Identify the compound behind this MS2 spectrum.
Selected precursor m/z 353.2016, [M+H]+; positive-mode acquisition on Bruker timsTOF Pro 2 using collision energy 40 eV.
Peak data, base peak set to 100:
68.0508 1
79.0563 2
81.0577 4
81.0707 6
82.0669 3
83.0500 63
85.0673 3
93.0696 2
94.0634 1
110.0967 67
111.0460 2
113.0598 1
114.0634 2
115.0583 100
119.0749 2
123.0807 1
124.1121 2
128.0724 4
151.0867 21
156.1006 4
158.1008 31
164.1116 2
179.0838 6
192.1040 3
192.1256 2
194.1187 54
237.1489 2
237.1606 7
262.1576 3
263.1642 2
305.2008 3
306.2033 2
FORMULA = C17H28N4O2S
SMILES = CSC1(CNC(=O)C2OCCC2Cn2cccn2)CCN(C)CC1
